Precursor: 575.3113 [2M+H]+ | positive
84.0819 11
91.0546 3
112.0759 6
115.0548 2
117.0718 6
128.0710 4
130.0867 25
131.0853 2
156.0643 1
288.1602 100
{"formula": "C17H21NO3", "fragments": "288.1602 C17H22NO3+; 130.0867 C6H12NO2+; 84.0819 C5H10N+", "diagnostic_ions": "91.0546 = benzyl/tropylium", "groups": "carboxylic acid; amide; benzene ring; pyrrolidine", "smiles": "CC1(C(=O)O)CCN(C(=O)CCC=Cc2ccccc2)C1", "instrument": "Bruker timsTOF Pro 2", "collision_energy": "stepped 20/40/60 eV", "ccs": "239.8"}
